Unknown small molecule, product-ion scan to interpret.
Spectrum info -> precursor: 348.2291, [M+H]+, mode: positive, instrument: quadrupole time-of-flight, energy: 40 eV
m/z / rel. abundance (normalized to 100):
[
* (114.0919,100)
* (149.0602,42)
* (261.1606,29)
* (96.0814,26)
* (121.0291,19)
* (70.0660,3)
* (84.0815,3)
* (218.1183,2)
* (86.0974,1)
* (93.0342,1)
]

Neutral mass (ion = [M+H]+): 348.2291 - 1.0073 = 347.2218 Da.
How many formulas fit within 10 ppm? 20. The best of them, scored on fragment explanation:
C12H29N9OS +0.7 ppm, 100%
C19H29N3O3 +2.7 ppm, 100%
C14H30ClN7O +5.1 ppm, 100%
C16H31ClFN5 -9.7 ppm, 87%
Rather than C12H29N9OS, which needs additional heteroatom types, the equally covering C19H29N3O3 is selected (+2.7 ppm, RDBE 7).
Interpretation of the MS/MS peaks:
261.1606 C15H21N2O2+, loss of morpholine (C4H9NO)
149.0602 C9H9O2+, loss of C10H21N3O
121.0291 C7H5O2+, loss of C12H25N3O
114.0919 C6H12NO+, loss of C13H18N2O2
96.0814 C6H10N+, loss of C13H20N2O3
84.0815 C5H10N+, loss of C14H20N2O3
70.0660 C4H8N+, loss of C15H22N2O3; pyrrolinium (proline/pyrrolidine immonium)
The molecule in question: 4-ethoxy-N-{1-[2-(morpholin-4-yl)ethyl]pyrrolidin-3-yl}benzamide (C19H29N3O3), SMILES CCOc1ccc(C(=O)NC2CCN(CCN3CCOCC3)C2)cc1.
Alternative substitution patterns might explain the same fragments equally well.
